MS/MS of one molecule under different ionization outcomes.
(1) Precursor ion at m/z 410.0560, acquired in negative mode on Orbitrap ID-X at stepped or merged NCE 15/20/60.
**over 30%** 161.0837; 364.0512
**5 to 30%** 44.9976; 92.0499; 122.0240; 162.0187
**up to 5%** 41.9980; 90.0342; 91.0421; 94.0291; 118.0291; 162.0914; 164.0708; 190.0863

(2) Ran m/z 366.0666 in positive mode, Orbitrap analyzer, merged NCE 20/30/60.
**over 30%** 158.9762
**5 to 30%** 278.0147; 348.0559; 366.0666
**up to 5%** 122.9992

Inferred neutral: 365.0578 from 410.0560 as [M+HCOO]-, 365.0593 from 366.0666 as [M+H]+
Molecular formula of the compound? C18H17Cl2NO3. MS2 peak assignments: from the [M+HCOO]- precursor, 190.0863 C11H12NO2-; 162.0187 C8H4NO3-; 161.0837 C10H11NO-; 92.0499 C6H6N-; 44.9976 CHO2-. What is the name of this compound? 3,4-dichlorobenzyl 3-(isobutyrylamino)benzoate. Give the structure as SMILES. O=C(OCc1ccc(Cl)c(Cl)c1)c1cccc(NC(=O)C(C)C)c1.
